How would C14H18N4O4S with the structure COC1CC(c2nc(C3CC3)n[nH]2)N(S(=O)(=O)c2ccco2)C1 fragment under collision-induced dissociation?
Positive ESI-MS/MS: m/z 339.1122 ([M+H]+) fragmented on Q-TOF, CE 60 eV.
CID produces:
STRONG [over 30%] at m/z 73.053,78.035,79.042,80.051,81.035,83.014,110.072,111.045,130.980,133.067,136.088,158.072,160.087,175.098.
MEDIUM [5 to 30%] at m/z 81.046,93.046,95.014,106.066,108.056,114.986.
CCS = 173.3
